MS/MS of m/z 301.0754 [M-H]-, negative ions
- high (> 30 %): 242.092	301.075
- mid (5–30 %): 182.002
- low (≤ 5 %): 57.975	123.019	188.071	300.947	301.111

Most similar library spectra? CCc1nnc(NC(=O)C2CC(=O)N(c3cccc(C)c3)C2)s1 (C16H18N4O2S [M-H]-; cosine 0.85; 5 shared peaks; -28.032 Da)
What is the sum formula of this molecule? C14H14N4O2S
Report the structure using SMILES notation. c1(NC(=O)C2CC(=O)N(c3ccc(C)cc3)C2)nncs1
Instrument: Orbitrap ID-X
Energy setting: NCE 20%
